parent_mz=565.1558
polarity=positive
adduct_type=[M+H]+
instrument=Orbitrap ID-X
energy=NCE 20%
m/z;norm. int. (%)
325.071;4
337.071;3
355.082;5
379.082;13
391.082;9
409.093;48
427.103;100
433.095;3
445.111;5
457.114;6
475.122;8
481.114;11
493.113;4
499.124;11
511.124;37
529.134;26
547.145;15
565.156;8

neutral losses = H2O (water) to 547.145; H4O2 (two waters) to 529.134
formula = C26H28O14
np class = Shikimates and Phenylpropanoids > Flavonoids > Flavones
smiles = O=c1cc(-c2ccc(O)cc2)oc2c(C3OCC(O)C(O)C3O)c(O)c(C3OC(CO)C(O)C(O)C3O)c(O)c12
name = Schaftoside
